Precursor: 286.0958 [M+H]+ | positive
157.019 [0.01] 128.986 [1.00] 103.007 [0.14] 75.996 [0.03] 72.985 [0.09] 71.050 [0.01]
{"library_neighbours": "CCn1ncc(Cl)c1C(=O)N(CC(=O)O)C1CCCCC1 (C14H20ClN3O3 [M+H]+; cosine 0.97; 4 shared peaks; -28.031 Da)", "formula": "C12H16ClN3O3", "fragments": "128.986 C4H2ClN2O+; 103.007 C3H4ClN2+", "smiles": "CCn1ncc(Cl)c1C(=O)NC1(CC(=O)O)CCC1", "instrument": "Bruker timsTOF Pro 2", "collision_energy": "60 eV", "ccs": "163.9"}
